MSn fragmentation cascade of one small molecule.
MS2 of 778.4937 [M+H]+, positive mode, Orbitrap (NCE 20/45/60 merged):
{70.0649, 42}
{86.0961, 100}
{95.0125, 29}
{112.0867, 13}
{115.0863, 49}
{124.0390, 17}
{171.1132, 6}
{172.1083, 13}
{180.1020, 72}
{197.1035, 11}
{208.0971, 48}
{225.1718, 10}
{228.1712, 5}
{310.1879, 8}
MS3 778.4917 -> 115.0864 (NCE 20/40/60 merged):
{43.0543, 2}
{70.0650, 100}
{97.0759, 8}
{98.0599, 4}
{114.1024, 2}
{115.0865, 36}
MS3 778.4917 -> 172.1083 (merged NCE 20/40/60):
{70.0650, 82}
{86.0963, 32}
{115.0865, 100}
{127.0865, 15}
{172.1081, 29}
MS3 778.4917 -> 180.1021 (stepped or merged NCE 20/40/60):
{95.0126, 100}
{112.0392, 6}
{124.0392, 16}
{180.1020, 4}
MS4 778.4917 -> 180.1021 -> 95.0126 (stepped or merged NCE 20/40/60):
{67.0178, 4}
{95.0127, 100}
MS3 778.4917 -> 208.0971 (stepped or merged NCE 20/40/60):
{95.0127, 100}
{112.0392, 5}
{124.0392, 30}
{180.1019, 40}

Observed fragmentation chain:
C36H64N11O8+ -(C31H53N9O7)-> C5H11N2O+
C36H64N11O8+ -(C29H50N8O6)-> C7H14N3O2+
C36H64N11O8+ -(C26H50N10O6)-> C10H14NO2+ -(C5H11N)-> C5H3O2+
C36H64N11O8+ -(C25H50N10O5)-> C11H14NO3+
Formula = C36H63N11O8
Smiles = CCC(C)C(NC(=O)C(CC(C)C)NC(=O)c1ccco1)C(=O)NCC(=O)NC(CCCN=C(N)N)C(=O)NC(CC(C)C)C(=O)NC(CCCN)C(N)=O
Name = 2-furoyl-LIGRLO-amide
